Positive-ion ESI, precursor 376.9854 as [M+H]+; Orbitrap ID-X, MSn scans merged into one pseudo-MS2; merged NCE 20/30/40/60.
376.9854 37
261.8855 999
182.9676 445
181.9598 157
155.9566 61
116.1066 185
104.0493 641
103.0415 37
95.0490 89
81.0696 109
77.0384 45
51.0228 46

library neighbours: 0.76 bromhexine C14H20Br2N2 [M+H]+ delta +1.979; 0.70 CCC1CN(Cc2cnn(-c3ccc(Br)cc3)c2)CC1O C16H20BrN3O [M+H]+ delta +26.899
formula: C13H18Br2N2O
rdbe: 5
class: Benzenoids > Benzene and substituted derivatives > Phenylmethylamines
smiles: Nc1c(Br)cc(Br)cc1CNC1CCC(O)CC1
